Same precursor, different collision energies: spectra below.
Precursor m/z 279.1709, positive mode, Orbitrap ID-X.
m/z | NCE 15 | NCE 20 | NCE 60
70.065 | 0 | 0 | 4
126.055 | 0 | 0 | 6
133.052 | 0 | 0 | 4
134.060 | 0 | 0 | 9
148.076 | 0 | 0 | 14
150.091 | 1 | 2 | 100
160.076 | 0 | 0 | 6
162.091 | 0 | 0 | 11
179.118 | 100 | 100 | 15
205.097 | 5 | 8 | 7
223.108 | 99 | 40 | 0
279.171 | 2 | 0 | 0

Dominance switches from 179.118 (C10H15N2O+) to 150.091 (C9H12NO+) across the collision energy range.
ADDUCT: [M+H]+
FRAGMENTS: 223.108 C11H15N2O3+, 179.118 C10H15N2O+, 162.091 C10H12NO+, 150.091 C9H12NO+, 148.076 C9H10NO+
FORMULA: C15H22N2O3
SMILES: CC(C)(C)OC(=O)N1CCCC(c2cccc(=O)[nH]2)C1
